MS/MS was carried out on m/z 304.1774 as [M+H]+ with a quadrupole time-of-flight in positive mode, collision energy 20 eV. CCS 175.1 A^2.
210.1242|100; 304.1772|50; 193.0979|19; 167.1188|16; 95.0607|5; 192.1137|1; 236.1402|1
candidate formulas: C15H21N5O2 (+2.0 ppm), C12H25ClF3N3 (+4.0 ppm), C10H19F2N9 (-10.0 ppm); 14 CHNOPSFCl formulas within 10 ppm
formula: C15H21N5O2
fragments: 210.1242 C10H16N3O2+; 193.0979 C10H13N2O2+; 167.1188 C9H15N2O+; 95.0607 C5H7N2+
smiles: CCn1ccnc1C1OCCC1C(=O)NC(C)c1cn[nH]c1
